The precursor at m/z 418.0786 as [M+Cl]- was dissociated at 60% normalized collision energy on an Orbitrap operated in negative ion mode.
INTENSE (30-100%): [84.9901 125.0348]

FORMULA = C17H16F3N3O4
FRAGMENTS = 84.9901 CF3O-
GROUPS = ester; amide; methoxy; benzene ring; pyrazole; trifluoromethyl
SMILES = COC(=O)c1cnn(CC(=O)NC2(c3ccc(OC(F)(F)F)cc3)CC2)c1
